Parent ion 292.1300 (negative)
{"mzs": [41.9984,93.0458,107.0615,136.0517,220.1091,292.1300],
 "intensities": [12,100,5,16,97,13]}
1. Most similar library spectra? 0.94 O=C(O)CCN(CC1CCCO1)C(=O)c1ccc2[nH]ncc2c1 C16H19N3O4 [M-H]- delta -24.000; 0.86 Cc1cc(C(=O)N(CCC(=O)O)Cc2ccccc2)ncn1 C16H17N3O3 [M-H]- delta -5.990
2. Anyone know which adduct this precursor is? [M-H]-
3. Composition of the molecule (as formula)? C14H19N3O4
4. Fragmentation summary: 220.1091 C11H14N3O2-, 136.0517 C6H6N3O-, 93.0458 C5H5N2-
5. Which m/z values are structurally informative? 41.9984 = cyanate
6. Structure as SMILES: Cc1cc(C(=O)N(CCC(=O)O)CC2CCCO2)ncn1
7. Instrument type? Orbitrap ID-X, MSn scans merged into one pseudo-MS2
8. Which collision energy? NCE 20/30/40/60 merged
